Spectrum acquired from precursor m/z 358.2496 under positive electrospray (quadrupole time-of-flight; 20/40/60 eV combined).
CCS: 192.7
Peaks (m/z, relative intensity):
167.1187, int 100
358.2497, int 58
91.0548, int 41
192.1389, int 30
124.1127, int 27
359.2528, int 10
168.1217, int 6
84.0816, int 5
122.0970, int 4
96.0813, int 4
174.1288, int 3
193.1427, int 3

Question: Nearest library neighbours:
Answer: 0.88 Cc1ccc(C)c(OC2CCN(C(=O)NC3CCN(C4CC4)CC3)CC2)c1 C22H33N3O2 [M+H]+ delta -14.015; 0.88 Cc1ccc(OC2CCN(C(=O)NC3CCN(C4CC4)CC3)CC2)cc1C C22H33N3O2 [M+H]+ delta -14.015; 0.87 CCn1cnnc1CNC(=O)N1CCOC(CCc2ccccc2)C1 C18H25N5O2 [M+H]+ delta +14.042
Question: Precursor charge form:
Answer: [M+H]+
Question: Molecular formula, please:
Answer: C21H31N3O2
Question: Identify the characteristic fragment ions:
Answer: 91.0548 = benzyl/tropylium, 84.0816 = tetrahydropyridinium (piperidine type)
Question: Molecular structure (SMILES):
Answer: O=C(NC1CCN(C2CC2)CC1)N1CCC(OCc2ccccc2)CC1
